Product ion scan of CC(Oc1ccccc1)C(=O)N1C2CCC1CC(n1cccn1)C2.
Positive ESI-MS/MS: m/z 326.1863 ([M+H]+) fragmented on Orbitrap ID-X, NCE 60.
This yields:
67.054 135
68.049 148
91.054 94
93.070 351
95.049 177
105.044 71
110.096 999
121.064 651
